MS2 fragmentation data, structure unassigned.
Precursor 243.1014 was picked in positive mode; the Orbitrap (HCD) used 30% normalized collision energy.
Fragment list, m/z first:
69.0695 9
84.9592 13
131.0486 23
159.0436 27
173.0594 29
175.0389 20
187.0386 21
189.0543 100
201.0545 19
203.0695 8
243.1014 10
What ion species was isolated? [M+H-2H2O]+. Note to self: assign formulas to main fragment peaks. 201.0545 C12H9O3+, 189.0543 C11H9O3+, 187.0386 C11H7O3+, 175.0389 C10H7O3+, 173.0594 C11H9O2+, 159.0436 C10H7O2+, 131.0486 C9H7O+, 69.0695 C5H9+. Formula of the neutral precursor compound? C15H18O5. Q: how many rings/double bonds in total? 7. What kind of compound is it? Coumarins and derivatives. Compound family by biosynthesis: Shikimates and Phenylpropanoids / Coumarins. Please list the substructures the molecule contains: alcohol, methoxy, benzene ring. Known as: Meranzin. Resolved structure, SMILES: COc1ccc2ccc(=O)oc2c1CC(O)C(C)(C)O. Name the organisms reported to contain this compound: Murraya paniculata, Phebalium tuberculosum, among others.
